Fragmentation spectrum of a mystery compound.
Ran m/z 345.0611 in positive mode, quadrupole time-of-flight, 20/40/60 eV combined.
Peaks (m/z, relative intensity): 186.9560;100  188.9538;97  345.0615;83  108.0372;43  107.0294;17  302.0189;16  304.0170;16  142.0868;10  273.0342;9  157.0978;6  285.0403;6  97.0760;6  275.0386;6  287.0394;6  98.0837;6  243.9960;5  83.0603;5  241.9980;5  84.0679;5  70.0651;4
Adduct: [M+H]+
Formula: C14H18BrFN2O2
Smiles: COCC(=O)N1CCN(Cc2cc(F)cc(Br)c2)CC1
